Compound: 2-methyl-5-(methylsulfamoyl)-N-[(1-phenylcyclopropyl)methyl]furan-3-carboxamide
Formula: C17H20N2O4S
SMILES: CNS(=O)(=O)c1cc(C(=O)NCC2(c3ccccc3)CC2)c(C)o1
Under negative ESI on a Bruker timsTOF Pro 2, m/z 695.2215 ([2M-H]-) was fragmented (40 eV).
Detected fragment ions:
M/Z,rel. int.,ion
93.994,3,
93.997,25,CH4NO2S-
252.103,37,C16H14NO2-
347.107,100,C17H19N2O4S-
Collision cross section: 250.1
